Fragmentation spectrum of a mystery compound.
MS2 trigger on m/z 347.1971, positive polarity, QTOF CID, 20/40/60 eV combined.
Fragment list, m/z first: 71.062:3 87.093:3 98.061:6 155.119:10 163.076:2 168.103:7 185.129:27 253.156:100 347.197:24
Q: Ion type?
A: [M+H]+
Q: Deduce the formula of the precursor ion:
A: C19H27N2O4+
Q: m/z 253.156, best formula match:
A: C13H21N2O3+
Q: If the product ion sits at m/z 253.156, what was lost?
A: C6H6O
Q: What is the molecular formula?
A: C19H26N2O4
Q: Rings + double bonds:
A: 8
Q: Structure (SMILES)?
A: O=C(CCCOc1ccccc1)N1CCN(C(=O)C2CCCO2)CC1
